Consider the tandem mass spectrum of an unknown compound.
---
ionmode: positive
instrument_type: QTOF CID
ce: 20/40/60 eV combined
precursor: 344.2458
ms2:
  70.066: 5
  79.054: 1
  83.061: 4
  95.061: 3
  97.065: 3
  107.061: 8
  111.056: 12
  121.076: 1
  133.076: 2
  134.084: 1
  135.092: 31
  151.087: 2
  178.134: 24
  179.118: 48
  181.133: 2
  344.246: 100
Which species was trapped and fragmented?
[M+H]+
Elemental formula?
C19H29N5O
Best-matching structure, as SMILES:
C1CC(c2cnn(C)c2)CCN1CC1CCCOC1c1nccn1C
